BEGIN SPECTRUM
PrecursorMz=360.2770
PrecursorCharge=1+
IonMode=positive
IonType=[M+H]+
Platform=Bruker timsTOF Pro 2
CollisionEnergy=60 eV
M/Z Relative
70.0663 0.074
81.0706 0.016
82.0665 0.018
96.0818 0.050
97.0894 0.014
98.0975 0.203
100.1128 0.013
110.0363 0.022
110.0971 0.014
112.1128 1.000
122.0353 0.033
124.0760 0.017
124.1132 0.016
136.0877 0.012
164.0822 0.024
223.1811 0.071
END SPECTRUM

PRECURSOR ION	C20H34N5O+
FORMULA	C20H33N5O
SMILES	CC1CCN(CC2CCCN(C(=O)Nc3cnn(CC4CC4)c3)C2)CC1
